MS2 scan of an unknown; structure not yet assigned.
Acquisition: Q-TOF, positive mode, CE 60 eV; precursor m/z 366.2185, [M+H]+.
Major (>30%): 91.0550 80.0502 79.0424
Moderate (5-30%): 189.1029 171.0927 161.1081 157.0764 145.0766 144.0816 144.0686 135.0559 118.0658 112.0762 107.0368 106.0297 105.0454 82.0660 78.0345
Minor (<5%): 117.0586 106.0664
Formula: C22H27N3O2
Groups: amide; benzene ring; pyridine; piperidine
Smiles: CCC(CNC(=O)C1CCN(C(=O)c2ccncc2)CC1)c1ccccc1
Name: N-(2-phenylbutyl)-1-(pyridine-4-carbonyl)piperidine-4-carboxamide
